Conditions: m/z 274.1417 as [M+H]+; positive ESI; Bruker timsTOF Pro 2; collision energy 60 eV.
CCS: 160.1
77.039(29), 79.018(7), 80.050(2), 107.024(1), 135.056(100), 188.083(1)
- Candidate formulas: C12H15N7O (+2.3 ppm), C12H23N3S2 (+4.0 ppm), C7H21FN5O3P (-8.0 ppm), C14H24ClNS (+9.6 ppm); 17 CHNOPSFCl formulas within 10 ppm
- What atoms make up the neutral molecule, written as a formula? C12H15N7O
- double_bond_equivalents: 9
- Functional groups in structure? amide, pyrrolidine, pyrazole
- Candidate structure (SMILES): O=C(c1cc2n(n1)CCC2)N1CCCC1c1nnn[nH]1
- Common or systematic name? 5-[(2S)-1-{4H,5H,6H-pyrrolo[1,2-b]pyrazole-2-carbonyl}pyrrolidin-2-yl]-1H-1,2,3,4-tetrazole
